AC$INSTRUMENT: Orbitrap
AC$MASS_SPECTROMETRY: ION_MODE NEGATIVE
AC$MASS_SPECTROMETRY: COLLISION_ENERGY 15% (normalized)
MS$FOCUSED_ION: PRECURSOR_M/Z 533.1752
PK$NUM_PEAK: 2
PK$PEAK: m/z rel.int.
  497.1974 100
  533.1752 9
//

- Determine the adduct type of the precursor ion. [M+Cl]-
- Uncharged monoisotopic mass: 498.2056
- Possible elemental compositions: C25H31F4N2O2P (-0.3 ppm), C32H26N4O2 (+0.4 ppm), C24H36ClN2O5P (+1.5 ppm), C28H35Cl2F3 (-2.0 ppm), C19H30F4N6O3S (+4.4 ppm); 154 CHNOPSFCl formulas within 5 ppm
- What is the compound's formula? C32H26N4O2
- Peak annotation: 497.1974 C32H25N4O2-
- Rings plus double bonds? 22
- How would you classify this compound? Anilides
- What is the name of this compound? Conivaptan
- Translate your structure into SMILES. Cc1nc2c([nH]1)CCN(C(=O)c1ccc(NC(=O)c3ccccc3-c3ccccc3)cc1)c1ccccc1-2
